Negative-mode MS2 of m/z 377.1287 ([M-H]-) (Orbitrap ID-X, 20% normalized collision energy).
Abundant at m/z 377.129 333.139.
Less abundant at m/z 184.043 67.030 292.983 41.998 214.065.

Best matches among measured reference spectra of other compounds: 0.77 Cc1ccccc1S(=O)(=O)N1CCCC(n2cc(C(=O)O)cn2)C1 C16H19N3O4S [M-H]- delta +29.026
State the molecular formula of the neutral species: C17H22N4O4S
Substructure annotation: carboxylic acid; aniline nitrogen; sulfonamide; benzene ring; piperidine; pyrazole
SMILES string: CN(C)c1cccc(S(=O)(=O)N2CCCC(n3cc(C(=O)O)cn3)C2)c1
